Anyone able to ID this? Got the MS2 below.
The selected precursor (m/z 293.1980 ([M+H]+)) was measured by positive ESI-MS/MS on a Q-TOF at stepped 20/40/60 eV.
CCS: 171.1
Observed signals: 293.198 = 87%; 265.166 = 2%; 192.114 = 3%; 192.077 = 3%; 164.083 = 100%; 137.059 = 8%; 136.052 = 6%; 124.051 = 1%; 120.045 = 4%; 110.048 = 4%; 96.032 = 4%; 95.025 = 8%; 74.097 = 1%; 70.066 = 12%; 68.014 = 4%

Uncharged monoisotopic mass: 292.1899
Deduce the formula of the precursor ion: C15H25N4O2+
Give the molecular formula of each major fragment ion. 164.083 C8H10N3O+, 136.052 C6H6N3O+, 96.032 C4H4N2O+, 95.025 C4H3N2O+, 70.066 C4H8N+
Annotation, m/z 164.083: C8H10N3O+
Neutral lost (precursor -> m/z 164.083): C7H15NO
What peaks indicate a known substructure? 70.066 = pyrrolinium (proline/pyrrolidine immonium)
Which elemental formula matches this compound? C15H24N4O2
Ring/double-bond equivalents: 6
Which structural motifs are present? amide; aniline nitrogen; pyrrolidine; pyrimidine
Tentative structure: C1(C(=O)N(CC)CC)CCCN1c1cc(OCC)ncn1
